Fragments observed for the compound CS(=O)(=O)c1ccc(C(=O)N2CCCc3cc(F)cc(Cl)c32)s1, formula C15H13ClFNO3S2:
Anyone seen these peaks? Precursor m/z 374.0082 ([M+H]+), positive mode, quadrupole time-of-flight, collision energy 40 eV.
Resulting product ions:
97.9826[0.19]; 125.9775[0.04]; 126.9851[0.16]; 130.0657[0.04]; 135.0484[0.07]; 149.0637[0.04]; 150.0717[0.20]; 177.0591[0.04]; 183.9962[0.08]; 184.0326[0.03]
188.9677[1.00]; 212.0276[0.03]; 338.0322[0.03]
CCS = 178.2
